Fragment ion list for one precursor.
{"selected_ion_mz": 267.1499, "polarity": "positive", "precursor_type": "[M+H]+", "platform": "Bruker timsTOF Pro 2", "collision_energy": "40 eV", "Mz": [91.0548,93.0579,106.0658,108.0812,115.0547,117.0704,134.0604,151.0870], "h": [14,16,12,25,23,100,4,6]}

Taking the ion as [M+H]+, the neutral mass is 267.1499 - 1.0073 = 266.1426 Da.
How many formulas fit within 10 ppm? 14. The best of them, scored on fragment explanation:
C14H19FN2O2 -1.6 ppm, 100%
C17H18N2O +2.7 ppm, 100%
C14H22N2OS -10.0 ppm, 100%
Fragment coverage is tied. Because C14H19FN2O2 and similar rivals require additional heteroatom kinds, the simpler C17H18N2O is chosen (+2.7 ppm; RDBE 10).
Diagnostic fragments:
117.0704 C9H9+, loss of C8H10N2O
115.0547 C9H7+, loss of C8H12N2O
108.0812 C7H10N+, loss of C10H9NO
93.0579 C6H7N+, loss of C11H12NO
91.0548 C7H7+, loss of C10H12N2O; benzyl/tropylium
Structure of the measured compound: 3-(2,3-dihydro-1H-inden-1-yl)-1-(4-methylphenyl)urea, C17H18N2O, Cc1ccc(NC(=O)NC2CCc3ccccc32)cc1.
